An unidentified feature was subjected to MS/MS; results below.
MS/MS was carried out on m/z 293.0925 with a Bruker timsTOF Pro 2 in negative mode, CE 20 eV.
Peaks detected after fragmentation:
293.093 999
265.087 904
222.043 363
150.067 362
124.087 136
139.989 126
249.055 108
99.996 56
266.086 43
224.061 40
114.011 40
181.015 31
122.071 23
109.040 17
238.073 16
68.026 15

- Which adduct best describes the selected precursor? [M-H]-
- What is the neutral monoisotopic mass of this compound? 294.0996
- Deduce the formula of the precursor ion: C12H14ClN6O-
- Formula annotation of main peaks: 265.087 C12H14ClN4O-; 150.067 C7H8N3O-; 124.087 C6H10N3-
- Label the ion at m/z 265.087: C12H14ClN4O-
- Annotated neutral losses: N2 (nitrogen) to 265.087
- Identify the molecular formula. C12H15ClN6O
- Degrees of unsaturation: 8
- Functional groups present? amide, secondary amine, pyrrolidine, aryl chloride
- Name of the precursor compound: 4-chloro-1-methyl-N-[(3R,4S)-4-(1H-1,2,3-triazol-1-yl)pyrrolidin-3-yl]-1H-pyrrole-2-carboxamide
- Structure, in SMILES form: Cn1cc(Cl)cc1C(=O)NC1CNCC1n1ccnn1
